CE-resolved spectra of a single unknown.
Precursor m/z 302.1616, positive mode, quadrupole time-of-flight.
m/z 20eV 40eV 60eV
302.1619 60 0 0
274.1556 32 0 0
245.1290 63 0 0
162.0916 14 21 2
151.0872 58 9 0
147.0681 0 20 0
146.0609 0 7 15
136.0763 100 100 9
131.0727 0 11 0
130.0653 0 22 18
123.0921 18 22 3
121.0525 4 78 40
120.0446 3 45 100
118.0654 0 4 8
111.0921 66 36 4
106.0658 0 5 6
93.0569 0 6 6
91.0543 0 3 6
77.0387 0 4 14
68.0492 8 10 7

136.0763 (C8H10NO+) dominates at low energy and 120.0446 (C7H6NO+) at high energy.
1. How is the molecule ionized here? [M+H]+
2. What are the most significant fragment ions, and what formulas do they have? 162.0916 C10H12NO+, 147.0681 C7H7N4+, 146.0609 C9H8NO+, 136.0763 C8H10NO+, 131.0727 C9H9N+, 130.0653 C9H8N+, 121.0525 C5H5N4+, 120.0446 C7H6NO+
3. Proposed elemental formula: C15H19N5O2
4. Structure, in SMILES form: COc1ccccc1N1CCC(n2cc(CCN)nn2)C1=O
